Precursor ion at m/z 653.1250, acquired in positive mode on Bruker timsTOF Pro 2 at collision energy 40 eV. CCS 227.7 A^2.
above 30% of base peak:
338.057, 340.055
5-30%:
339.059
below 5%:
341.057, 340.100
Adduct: [2M+Na]+
Formula: C14H15ClFNO4
Precursor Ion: C28H30Cl2F2N2NaO8+
Rdbe: 7
